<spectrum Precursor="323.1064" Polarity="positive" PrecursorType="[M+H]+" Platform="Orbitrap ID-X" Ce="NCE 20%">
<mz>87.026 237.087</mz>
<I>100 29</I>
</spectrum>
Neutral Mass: 322.0987
Candidate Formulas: C15H24ClFS2 (-0.2 ppm), C15H15F5O2 (-0.3 ppm), C15H18N2O4S (+1.2 ppm); 37 CHNOPSFCl formulas within 5 ppm
Formula: C15H18N2O4S
Smiles: N1(C(=O)c2ccnc(OC3CCSC3)c2)CC(C(=O)OC)C1
